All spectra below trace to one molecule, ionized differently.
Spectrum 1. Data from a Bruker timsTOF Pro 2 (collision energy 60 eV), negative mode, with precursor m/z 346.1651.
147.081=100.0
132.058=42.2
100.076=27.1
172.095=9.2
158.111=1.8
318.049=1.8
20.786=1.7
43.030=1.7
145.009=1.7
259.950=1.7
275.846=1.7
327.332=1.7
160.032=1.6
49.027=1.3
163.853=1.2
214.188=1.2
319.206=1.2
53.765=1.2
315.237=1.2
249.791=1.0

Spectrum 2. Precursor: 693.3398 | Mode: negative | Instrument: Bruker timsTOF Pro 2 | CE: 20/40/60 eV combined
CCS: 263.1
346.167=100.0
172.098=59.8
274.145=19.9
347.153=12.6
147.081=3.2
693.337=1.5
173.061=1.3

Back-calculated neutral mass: 347.1724 from 346.1651 as [M-H]-, 347.1735 from 693.3398 as [2M-H]-.
Question: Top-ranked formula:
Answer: C19H25NO5
Question: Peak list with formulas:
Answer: from the [M-H]- precursor, 147.081 C10H11O-, 132.058 C9H8O-, 100.076 C5H10NO-
Question: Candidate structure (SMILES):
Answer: O=C(O)CCN(C(=O)CC1CCOc2ccccc21)C1CCOCC1
